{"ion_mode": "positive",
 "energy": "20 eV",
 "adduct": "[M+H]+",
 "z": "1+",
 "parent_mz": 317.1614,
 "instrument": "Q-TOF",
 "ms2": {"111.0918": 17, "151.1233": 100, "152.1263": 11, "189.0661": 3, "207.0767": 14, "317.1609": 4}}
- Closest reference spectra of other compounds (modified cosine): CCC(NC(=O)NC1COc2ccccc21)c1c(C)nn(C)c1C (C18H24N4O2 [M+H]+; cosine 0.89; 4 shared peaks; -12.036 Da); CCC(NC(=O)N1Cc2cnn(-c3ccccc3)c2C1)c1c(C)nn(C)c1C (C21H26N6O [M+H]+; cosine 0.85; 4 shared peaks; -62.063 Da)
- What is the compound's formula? C16H20N4O3
- Determine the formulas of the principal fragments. 207.0767 C10H11N2O3+; 151.1233 C9H15N2+; 111.0918 C6H11N2+
- Molecular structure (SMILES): CCC(NC(=O)c1cccc(C(=O)O)n1)c1c(C)nn(C)c1C
- Best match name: 6-{[1-(1,3,5-trimethyl-1H-pyrazol-4-yl)propyl]carbamoyl}pyridine-2-carboxylic acid
